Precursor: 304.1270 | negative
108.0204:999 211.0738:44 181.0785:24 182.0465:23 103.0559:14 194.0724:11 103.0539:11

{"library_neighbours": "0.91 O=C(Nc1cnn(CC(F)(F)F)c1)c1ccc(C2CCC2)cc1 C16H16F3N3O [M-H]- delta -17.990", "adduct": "[M-H]-", "candidate_formulas": "C16H17F2N3O (+1.0 ppm), C18H21ClFN (-1.2 ppm), C10H20ClN7O2 (-7.9 ppm); 25 CHNOPSFCl formulas within 10 ppm", "formula": "C16H17F2N3O", "fragments": "211.0738 C12H9N3O-; 108.0204 C4H2N3O-", "name": "4-cyclobutyl-N-[1-(2,2-difluoroethyl)-1H-pyrazol-4-yl]benzamide", "smiles": "C1CCC1c1ccc(C(=O)Nc2cnn(CC(F)F)c2)cc1", "instrument": "Bruker timsTOF Pro 2", "collision_energy": "60 eV", "ccs": "180.2"}
